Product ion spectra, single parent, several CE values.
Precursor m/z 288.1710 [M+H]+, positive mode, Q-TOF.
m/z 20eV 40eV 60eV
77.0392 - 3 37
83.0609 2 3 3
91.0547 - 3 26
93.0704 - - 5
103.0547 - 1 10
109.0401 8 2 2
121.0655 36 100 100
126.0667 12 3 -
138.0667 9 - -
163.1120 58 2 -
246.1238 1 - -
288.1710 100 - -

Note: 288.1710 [C16H22N3O2+] is the top peak at low CE, replaced by 121.0655 [C8H9O+] once the energy is high.
FRAGMENTS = 163.1120 C11H15O+, 126.0667 C5H8N3O+, 121.0655 C8H9O+, 91.0547 C7H7+, 77.0392 C6H5+
FORMULA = C16H21N3O2
NAME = 1-methyl-N-[(2-methyl-4-propoxyphenyl)methyl]-1H-pyrazole-5-carboxamide
SMILES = CCCOc1ccc(CNC(=O)c2ccnn2C)c(C)c1
